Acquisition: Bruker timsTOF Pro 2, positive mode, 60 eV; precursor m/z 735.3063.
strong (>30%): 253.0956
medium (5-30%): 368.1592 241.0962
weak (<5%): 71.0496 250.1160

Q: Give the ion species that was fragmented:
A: [2M+H]+
Q: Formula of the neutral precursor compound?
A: C18H20F3N3O2
Q: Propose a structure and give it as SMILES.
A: Cc1cc(C)n(-c2ccc(CNC(=O)C3CCCO3)c(C(F)(F)F)c2)n1
